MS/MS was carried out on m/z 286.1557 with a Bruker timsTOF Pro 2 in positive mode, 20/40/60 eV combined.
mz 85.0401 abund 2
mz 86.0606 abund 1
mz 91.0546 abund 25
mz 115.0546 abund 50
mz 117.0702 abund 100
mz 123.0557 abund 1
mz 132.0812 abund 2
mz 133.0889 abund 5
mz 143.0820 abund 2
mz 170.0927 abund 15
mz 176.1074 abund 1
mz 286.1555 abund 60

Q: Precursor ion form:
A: [M+H]+
Q: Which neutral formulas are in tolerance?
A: C10H25Cl2N5 (-1.0 ppm), C16H19N3O2 (+2.4 ppm), C13H23N3O2S (-9.4 ppm); 20 CHNOPSFCl formulas within 10 ppm
Q: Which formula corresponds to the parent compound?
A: C16H19N3O2
Q: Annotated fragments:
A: 170.0927 C7H12N3O2+; 133.0889 C9H11N+; 117.0702 C9H9+; 115.0546 C9H7+; 91.0546 C7H7+
Q: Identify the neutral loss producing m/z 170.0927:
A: C9H8
Q: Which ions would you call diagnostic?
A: 91.0546 = benzyl/tropylium
Q: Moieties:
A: secondary amine; benzene ring; pyrazole
Q: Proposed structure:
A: c1ccc2c(c1)CC(NC1COCC1Oc1cn[nH]c1)C2
